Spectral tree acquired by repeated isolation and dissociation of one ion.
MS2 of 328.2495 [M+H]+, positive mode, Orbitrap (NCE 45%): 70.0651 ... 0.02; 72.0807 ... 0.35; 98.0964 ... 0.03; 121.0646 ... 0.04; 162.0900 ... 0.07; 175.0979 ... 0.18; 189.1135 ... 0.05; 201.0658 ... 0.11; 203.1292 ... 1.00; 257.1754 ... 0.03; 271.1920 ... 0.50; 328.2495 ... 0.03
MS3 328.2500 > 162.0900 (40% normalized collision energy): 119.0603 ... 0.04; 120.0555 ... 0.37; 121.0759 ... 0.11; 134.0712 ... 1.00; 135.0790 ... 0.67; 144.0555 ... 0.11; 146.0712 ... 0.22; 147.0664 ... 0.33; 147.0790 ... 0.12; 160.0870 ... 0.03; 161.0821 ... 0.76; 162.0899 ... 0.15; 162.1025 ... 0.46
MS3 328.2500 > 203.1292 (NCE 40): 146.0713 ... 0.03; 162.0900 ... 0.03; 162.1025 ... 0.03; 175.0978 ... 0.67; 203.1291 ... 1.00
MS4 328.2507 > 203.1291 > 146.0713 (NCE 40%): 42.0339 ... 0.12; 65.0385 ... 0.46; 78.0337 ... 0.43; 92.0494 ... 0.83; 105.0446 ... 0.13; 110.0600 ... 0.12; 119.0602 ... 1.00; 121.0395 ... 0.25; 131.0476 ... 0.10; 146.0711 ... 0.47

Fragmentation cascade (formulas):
C19H30N5+ -(C11H20N)-> C8H10N4+
C19H30N5+ -(C8H15N)-> C11H15N4+ -(C3H7N)-> C8H8N3+
Composition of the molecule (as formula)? C19H29N5. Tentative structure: Cc1c(C)n(C2CCCC2)c2ncnc(N3CCCN(C)CC3)c12.
